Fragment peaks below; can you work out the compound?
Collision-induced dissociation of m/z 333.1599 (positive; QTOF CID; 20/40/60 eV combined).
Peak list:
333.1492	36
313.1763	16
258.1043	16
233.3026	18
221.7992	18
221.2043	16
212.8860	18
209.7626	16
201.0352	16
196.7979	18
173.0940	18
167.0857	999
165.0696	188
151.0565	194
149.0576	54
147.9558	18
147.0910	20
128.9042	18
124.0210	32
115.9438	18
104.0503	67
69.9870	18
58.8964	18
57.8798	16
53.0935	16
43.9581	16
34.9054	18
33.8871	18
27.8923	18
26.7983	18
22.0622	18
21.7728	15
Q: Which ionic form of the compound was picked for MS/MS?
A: [M+H]+
Q: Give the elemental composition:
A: C21H20N2O2
Q: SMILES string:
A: Cc1cccc(NC(=O)COC(c2ccccc2)c2ccccc2)n1
